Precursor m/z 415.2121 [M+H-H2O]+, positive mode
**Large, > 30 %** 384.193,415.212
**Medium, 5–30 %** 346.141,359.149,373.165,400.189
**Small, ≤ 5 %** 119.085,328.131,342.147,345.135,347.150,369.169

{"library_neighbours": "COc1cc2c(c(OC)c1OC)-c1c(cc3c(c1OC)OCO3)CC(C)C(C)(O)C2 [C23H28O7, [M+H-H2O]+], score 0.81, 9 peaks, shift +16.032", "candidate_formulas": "C25H36O2S2 (-0.7 ppm), C24H32O7 (+1.4 ppm), C14H30F2N6O7 (+2.3 ppm), C21H24N10O (+4.5 ppm), C13H25F5N10O (+4.8 ppm); 66 CHNOPSFCl formulas within 5 ppm", "formula": "C24H32O7", "precursor_ion": "C24H31O6+", "rdbe": "9", "instrument": "Orbitrap ID-X", "collision_energy": "NCE 20%"}
